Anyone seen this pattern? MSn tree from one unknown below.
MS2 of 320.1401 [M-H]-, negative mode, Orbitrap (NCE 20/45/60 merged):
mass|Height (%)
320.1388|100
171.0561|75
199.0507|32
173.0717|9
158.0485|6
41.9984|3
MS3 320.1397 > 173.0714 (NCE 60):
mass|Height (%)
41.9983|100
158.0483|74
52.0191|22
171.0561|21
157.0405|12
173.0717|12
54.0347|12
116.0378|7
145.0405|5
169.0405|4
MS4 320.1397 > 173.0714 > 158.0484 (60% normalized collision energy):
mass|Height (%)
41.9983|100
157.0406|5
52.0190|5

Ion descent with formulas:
C19H18N3O2- -(C9H9NO)-> C10H9N2O- -(CH3)-> C9H6N2O-
FORMULA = C19H19N3O2
CLASS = Diazanaphthalenes / Benzodiazines
SMILES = CC(NC(=O)CCc1nc2ccccc2c(=O)[nH]1)c1ccccc1
